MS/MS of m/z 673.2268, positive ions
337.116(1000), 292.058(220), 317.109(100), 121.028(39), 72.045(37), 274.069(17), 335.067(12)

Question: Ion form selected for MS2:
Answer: [2M+H]+
Question: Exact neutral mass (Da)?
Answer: 336.1086
Question: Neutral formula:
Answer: C17H15F3N2O2
Question: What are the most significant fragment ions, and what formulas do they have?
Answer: 337.116 C17H16F3N2O2+; 317.109 C17H15F2N2O2+; 292.058 C15H9F3NO2+; 72.045 C3H6NO+
Question: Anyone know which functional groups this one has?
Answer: amide; benzene ring; trifluoromethyl
Question: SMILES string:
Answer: FC(F)(F)c1ccc(C(=O)Nc2ccc(C(=O)N(C)C)cc2)cc1
Question: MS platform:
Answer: Bruker timsTOF Pro 2
Question: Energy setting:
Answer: stepped 20/40/60 eV
Question: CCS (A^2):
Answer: 256.2
